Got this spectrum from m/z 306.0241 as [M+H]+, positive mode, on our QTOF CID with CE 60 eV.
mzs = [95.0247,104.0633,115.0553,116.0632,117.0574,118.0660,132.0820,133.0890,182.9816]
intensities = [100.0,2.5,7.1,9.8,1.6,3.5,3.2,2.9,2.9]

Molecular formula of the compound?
C13H12BrN3O
Translate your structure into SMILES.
n1[nH]ccc1C(=O)N1CCc2cc(Br)ccc2C1
